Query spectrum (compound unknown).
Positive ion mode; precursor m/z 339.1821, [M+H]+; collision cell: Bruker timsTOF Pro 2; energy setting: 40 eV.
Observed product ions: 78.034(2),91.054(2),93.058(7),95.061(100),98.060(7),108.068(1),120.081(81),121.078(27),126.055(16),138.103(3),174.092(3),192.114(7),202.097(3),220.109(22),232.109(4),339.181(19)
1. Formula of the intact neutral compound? C19H22N4O2
2. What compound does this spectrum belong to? 1-(4-methylphenyl)-5-oxo-N-{2-[(pyridin-4-yl)amino]ethyl}pyrrolidine-3-carboxamide
3. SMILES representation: Cc1ccc(N2CC(C(=O)NCCNc3ccncc3)CC2=O)cc1
